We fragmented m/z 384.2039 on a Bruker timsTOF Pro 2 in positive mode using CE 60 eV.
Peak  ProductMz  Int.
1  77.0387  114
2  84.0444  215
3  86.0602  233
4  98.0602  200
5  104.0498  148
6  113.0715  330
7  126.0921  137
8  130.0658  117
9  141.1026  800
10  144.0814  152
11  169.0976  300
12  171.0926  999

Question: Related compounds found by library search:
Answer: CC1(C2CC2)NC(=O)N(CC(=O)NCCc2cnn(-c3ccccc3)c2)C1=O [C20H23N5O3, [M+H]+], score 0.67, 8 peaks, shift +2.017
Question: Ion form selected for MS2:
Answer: [M+H]+
Question: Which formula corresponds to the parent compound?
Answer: C20H25N5O3
Question: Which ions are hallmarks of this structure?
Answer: 77.0387 = phenyl
Question: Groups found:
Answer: amide; imide; urea; benzene ring; pyrazole
Question: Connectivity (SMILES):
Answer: CC1(C)NC(=O)N(CCCC(=O)NCCc2cnn(-c3ccccc3)c2)C1=O
Question: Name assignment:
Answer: 4-(4,4-dimethyl-2,5-dioxoimidazolidin-1-yl)-N-[2-(1-phenyl-1H-pyrazol-4-yl)ethyl]butanamide
